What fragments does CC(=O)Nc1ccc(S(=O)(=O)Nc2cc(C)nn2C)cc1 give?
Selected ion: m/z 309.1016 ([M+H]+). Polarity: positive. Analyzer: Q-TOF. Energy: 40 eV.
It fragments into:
strong (>30%): 110.0714 [C5H8N3+]
medium (5-30%): 83.0605 [C4H7N2+] 134.0598 [C8H8NO+]
weak (<5%): 108.0445 112.0870 [C5H10N3+]
CCS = 172.4
